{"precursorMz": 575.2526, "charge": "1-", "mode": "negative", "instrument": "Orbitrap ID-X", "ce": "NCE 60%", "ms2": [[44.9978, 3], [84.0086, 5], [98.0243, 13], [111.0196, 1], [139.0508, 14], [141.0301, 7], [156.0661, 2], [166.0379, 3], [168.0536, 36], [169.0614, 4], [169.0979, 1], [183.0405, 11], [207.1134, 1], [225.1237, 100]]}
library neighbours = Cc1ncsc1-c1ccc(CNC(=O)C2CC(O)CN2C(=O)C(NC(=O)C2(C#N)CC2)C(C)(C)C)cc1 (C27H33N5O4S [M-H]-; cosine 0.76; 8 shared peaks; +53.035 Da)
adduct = [M+HCOO]-
formula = C27H38N4O5S
groups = amide; alcohol; carbamate; benzene ring; pyrrolidine; thiazole
smiles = Cc1ncsc1-c1ccc(CNC(=O)C2CC(O)CN2C(=O)C(NC(=O)OC(C)(C)C)C(C)(C)C)cc1
name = (S,R,S)-AHPC-Boc
